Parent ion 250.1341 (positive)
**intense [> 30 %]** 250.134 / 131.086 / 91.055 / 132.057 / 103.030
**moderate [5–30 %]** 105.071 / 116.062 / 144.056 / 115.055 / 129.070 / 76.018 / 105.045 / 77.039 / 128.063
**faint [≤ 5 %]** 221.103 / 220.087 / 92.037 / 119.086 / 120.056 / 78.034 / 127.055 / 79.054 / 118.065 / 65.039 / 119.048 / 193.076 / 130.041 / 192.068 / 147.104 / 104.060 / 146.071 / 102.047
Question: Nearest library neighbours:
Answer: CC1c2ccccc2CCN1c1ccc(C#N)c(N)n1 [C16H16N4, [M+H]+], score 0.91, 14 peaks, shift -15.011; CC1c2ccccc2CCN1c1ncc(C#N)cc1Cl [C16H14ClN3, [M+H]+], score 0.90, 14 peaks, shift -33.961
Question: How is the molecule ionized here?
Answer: [M+H]+
Question: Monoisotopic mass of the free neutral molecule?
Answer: 249.1266
Question: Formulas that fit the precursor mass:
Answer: C16H15N3 (+0.9 ppm), C6H13F2N9 (+2.5 ppm), C13H16FN3O (-3.7 ppm), C15H20ClN (-6.4 ppm), C10H17F2N3O2 (-8.3 ppm); 8 CHNOPSFCl formulas within 10 ppm
Question: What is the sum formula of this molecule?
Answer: C16H15N3
Question: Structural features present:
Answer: nitrile, benzene ring, pyridine
Question: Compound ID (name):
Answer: 6-(1-methyl-1,2,3,4-tetrahydroisoquinolin-2-yl)pyridine-2-carbonitrile
Question: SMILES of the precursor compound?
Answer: CC1c2ccccc2CCN1c1cccc(C#N)n1
Question: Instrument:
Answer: Bruker timsTOF Pro 2
Question: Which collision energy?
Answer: stepped 20/40/60 eV
Question: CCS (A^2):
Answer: 160.5
